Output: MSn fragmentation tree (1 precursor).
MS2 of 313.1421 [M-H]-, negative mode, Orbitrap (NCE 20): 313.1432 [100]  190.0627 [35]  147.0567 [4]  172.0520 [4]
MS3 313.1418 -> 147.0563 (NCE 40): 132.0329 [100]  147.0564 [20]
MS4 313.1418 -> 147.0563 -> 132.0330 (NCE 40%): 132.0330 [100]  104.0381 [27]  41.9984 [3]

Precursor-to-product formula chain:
C15H17N6O2- -(C7H10N4O)-> C8H7N2O- -(CH3)-> C7H4N2O-
- Suggest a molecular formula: C15H18N6O2
- Best-matching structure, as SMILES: CC(C)c1n[nH]c(CNC(=O)c2ccc3[nH]c(=O)n(C)c3c2)n1
